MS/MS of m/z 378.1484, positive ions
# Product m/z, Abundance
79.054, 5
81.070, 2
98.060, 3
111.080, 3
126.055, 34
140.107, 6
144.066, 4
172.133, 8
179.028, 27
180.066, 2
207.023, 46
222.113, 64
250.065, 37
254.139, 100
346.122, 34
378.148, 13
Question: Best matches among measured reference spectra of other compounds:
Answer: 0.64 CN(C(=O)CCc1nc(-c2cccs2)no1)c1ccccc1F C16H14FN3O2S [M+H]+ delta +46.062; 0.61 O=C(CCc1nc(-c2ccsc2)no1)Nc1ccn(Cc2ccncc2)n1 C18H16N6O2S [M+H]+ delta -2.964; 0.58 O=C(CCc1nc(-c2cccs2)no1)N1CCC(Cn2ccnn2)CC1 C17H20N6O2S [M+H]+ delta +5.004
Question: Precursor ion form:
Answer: [M+H]+
Question: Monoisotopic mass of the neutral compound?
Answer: 377.1409
Question: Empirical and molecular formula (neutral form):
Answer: C18H23N3O4S
Question: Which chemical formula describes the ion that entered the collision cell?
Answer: C18H24N3O4S+
Question: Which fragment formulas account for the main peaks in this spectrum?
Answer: 346.122 C17H20N3O3S+, 250.065 C11H12N3O2S+, 207.023 C9H7N2O2S+, 179.028 C8H7N2OS+, 172.133 C9H18NO2+, 140.107 C8H14NO+, 126.055 C6H8NO2+, 79.054 C6H7+
Question: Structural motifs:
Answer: amide, methoxy, morpholine, thiophene
Question: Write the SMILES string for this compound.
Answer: COC1CCC2OCCN(C(=O)CCc3nc(-c4cccs4)no3)C2C1
Question: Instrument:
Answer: Orbitrap ID-X
Question: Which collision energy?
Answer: NCE 20%
